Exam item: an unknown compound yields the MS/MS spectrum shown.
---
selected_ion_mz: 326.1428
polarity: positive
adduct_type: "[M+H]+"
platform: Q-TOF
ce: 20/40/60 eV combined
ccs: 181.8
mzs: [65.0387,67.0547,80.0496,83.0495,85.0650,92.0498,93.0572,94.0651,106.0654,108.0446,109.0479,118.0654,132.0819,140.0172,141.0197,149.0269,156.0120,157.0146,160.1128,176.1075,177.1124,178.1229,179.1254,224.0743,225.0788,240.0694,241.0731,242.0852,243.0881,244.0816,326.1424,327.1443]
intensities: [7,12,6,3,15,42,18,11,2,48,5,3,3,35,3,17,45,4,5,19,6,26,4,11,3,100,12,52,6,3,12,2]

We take [M+H]+, so the intact neutral weighs 326.1428 - 1.0073 = 325.1355 Da.
My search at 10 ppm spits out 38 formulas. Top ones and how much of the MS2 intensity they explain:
C16H23NO4S +2.3 ppm, 93%
C17H16FN5O +5.0 ppm, 88%
C10H24N5O3PS +5.5 ppm, 91%
C9H20FN7O3S +7.0 ppm, 89%
Equal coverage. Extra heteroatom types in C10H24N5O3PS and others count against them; C16H23NO4S stands (+2.3 ppm, RDBE 6).
Identify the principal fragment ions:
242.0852 C11H16NO3S+, loss of C5H8O
240.0694 C11H14NO3S+, loss of C5H10O
178.1229 C11H16NO+, loss of C5H8O3S
176.1075 C11H14NO+, loss of C5H10O3S
156.0120 C6H6NO2S+, loss of C10H18O2
140.0172 C6H6NOS+, loss of C10H18O3
92.0498 C6H6N+, loss of C10H18O4S
Everything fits 2-methyl-N-{4-[(oxolan-2-yl)methanesulfonyl]phenyl}butanamide, C16H23NO4S, SMILES CCC(C)C(=O)Nc1ccc(S(=O)(=O)CC2CCCO2)cc1.
